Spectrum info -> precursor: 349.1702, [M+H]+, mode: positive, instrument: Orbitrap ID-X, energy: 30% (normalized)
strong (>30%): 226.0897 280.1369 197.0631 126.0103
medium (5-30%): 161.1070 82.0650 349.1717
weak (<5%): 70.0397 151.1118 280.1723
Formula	C17H24N4O2S
Precursor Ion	C17H25N4O2S+
Rdbe	8
Smiles	CC(C)(C)c1ccc(S(=O)(=O)N2CCC(n3nccn3)CC2)cc1
